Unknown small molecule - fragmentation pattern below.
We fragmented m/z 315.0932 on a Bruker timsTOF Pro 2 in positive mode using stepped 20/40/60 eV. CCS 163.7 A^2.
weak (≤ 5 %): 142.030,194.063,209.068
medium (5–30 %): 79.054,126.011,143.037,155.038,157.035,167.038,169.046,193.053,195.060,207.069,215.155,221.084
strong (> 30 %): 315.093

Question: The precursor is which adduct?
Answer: [M+H]+
Question: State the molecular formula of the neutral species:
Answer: C14H19ClN2O2S
Question: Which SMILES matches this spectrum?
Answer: Cc1ccnc(N2CCCC3(CCS(=O)(=O)C3)C2)c1Cl
